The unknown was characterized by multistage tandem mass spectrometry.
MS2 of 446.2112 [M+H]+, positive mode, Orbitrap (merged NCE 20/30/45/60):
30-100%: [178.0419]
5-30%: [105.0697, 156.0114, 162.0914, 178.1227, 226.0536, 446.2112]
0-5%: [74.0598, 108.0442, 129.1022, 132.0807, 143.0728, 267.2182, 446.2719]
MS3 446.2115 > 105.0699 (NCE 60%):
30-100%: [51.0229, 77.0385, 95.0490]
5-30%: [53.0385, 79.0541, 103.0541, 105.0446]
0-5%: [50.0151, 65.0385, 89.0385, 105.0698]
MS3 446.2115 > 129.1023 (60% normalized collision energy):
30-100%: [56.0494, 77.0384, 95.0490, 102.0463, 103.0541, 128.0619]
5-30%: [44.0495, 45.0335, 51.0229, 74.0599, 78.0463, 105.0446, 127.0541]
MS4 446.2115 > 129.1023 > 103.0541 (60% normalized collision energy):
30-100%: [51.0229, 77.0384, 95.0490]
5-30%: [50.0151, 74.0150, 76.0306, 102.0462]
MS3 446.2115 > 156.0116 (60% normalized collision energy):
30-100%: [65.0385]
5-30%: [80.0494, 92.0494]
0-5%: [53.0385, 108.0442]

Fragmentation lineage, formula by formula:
C23H32N3O4S+ -(C15H23N3O4S)-> C8H9+
C23H32N3O4S+ -(C17H19NO3S)-> C6H13N2O+
C23H32N3O4S+ -(C17H26N2O2)-> C6H6NO2S+
formula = C23H31N3O4S
smiles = CC(C)C(=O)Nc1ccc(S(=O)(=O)NCCCN2CCOC(c3ccccc3)C2)cc1
